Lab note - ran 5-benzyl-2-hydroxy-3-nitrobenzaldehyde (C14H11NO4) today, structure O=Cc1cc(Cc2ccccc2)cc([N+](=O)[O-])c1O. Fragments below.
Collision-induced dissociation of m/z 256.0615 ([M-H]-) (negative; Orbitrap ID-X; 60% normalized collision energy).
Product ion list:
(45.993;100)(NO2-) (121.029;37)(C7H5O2-) (197.060;19)(C13H9O2-) (169.065;16) (198.068;15)(C13H10O2-)
